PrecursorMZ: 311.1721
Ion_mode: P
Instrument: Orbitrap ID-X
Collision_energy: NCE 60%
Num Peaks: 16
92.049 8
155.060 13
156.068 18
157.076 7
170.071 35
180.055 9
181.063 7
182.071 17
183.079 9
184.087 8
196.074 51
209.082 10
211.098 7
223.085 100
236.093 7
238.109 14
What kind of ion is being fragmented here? [M+H]+
What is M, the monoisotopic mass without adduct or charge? 310.1654
Which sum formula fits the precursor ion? C15H19N8+
Give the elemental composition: C15H18N8
Double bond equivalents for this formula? 11
Which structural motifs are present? tertiary amine; aniline nitrogen; benzene ring; pyrimidine
Molecular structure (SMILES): n1nnc(-c2cnc(NC)nc2CN(C)C)n1-c1ccccc1
